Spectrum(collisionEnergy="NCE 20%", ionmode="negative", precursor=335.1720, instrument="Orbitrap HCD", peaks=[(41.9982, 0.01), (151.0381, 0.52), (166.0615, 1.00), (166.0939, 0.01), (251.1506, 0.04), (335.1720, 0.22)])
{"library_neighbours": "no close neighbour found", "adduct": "[M-H]-", "formula": "C16H24N4O4", "precursor_ion": "C16H23N4O4-", "fragments": "251.1506 C12H19N4O2-; 166.0615 C7H8N3O2-; 151.0381 C6H5N3O2-", "groups": "amide, methoxy, urea, pyridine", "smiles": "COc1ncc(NC(=O)NC2CC(C)(C)OC2(C)C)cc1C(N)=O"}
